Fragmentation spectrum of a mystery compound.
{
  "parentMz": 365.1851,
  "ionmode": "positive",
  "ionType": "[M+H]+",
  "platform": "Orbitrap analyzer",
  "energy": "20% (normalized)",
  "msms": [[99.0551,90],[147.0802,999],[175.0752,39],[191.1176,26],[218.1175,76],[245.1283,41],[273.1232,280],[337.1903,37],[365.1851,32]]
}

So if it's [M+H]+, the molecule itself is 365.1851 - 1.0073 = 364.1778 Da.
Mass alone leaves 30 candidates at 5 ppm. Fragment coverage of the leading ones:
C12H22F2N8O3 -1.3 ppm, 98%
C22H24N2O3 -2.4 ppm, 100%
C13H26FN6O3P -2.7 ppm, 98%
C15H24N8OS -4.3 ppm, 88%
C9H23F3N8O4 -4.4 ppm, 92%
C22H24N2O3 was retained as the molecular formula: -2.4 ppm, RDBE 12, best fragment agreement.
Here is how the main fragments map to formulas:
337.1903 C21H25N2O2+, loss of carbon monoxide (CO)
273.1232 C15H17N2O3+, loss of C7H8
245.1283 C14H17N2O2+, loss of C8H8O
218.1175 C13H16NO2+, loss of C9H9NO
175.0752 C11H11O2+, loss of C11H14N2O
147.0802 C10H11O+, loss of C12H14N2O2
99.0551 C4H7N2O+, loss of C18H18O2
Substructures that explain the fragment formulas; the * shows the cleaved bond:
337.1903 *NCCN(C(=O)C1CCc2ccc(OC)cc21)C(*)c1ccccc1C
273.1232 *C1C(=O)NCCN1C(=O)C1CCc2ccc(OC)cc21
245.1283 *CC(*)C(=O)N1CCNC(=O)C1c1ccccc1C
218.1175 *CCN(*)C(=O)C1CCc2ccc(OC)cc21
ID: COc1ccc2c(c1)C(C(=O)N1CCNC(=O)C1c1ccccc1C)CC2  FORMULA: C22H24N2O3
